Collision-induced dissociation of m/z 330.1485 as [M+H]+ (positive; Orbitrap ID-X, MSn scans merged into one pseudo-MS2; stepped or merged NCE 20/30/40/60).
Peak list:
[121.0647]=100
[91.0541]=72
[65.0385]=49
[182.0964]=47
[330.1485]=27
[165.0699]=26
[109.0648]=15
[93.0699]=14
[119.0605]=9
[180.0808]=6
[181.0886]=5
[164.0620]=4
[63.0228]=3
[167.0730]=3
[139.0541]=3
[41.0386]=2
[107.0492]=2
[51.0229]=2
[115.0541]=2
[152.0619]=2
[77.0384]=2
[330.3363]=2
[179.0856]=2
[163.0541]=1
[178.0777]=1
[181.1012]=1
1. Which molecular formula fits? C22H19NO2
2. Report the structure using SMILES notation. COc1ccccc1CC(=O)Nc1ccc2c(c1)Cc1ccccc1-2
